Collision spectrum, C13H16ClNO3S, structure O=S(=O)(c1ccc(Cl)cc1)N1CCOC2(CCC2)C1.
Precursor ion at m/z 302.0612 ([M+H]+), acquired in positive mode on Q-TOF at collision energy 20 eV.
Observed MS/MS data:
```text
127.0996 : 100
218.0044 : 79
174.9623 : 52
96.0813 : 41
236.0149 : 25
302.0623 : 25
110.0970 : 23
82.0660 : 13
```
CCS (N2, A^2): 162.6
